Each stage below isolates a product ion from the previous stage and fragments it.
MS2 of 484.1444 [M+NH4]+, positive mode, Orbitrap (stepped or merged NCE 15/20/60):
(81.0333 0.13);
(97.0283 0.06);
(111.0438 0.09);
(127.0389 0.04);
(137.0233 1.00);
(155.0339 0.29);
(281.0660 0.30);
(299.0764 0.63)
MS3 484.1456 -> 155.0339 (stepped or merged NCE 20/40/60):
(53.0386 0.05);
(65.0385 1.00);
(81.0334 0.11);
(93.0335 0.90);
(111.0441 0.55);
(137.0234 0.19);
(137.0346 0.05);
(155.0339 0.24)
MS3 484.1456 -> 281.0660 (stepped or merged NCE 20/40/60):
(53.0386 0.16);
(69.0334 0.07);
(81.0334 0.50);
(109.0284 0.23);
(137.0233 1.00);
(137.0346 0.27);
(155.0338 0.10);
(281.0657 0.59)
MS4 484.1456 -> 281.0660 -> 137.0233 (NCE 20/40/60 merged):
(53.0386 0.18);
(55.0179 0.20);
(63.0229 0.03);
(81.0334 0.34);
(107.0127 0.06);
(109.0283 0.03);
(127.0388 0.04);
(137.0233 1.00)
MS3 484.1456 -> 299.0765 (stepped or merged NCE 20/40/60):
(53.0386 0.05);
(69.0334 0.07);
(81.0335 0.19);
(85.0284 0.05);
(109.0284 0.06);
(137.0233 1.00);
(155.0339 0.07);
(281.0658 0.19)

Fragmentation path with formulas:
C21H26NO12+ -(C14H19NO8)-> C7H7O4+
C21H26NO12+ -(C8H13NO5)-> C13H13O7+ -(C6H8O4)-> C7H5O3+
C21H26NO12+ -(C8H11NO4)-> C13H15O8+
FORMULA	C21H22O12
CLASS	Hydrolyzable tannins
SMILES	COc1cc(C(=O)O)ccc1OC1OC(COC(=O)c2ccc(O)c(O)c2)C(O)C(O)C1O
